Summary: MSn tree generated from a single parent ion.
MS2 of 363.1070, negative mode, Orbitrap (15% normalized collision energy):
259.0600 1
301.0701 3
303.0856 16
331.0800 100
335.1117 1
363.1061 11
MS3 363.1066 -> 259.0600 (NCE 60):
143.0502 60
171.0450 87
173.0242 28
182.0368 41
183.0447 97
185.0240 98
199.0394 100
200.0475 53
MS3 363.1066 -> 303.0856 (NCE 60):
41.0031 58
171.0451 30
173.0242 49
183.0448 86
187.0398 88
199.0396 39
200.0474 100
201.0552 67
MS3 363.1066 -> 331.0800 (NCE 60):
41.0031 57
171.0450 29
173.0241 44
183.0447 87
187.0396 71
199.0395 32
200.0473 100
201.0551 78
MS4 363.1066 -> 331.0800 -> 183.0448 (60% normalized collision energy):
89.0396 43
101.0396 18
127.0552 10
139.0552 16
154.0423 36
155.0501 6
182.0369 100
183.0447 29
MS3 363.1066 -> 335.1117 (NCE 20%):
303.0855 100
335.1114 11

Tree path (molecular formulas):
C18H19O8- -(C4H8O3)-> C14H11O5-
C18H19O8- -(C2H4O2)-> C16H15O6-
C18H19O8- -(CH4O)-> C17H15O7- -(C5H8O5)-> C12H7O2-
C18H19O8- -(CO)-> C17H19O7-
- Which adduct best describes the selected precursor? [M-H]-
- Which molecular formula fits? C18H20O8
- What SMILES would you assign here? COC(=O)CC1CC2(C(=O)c3c(O)cccc3C2(O)C(=O)OC)C(C)O1
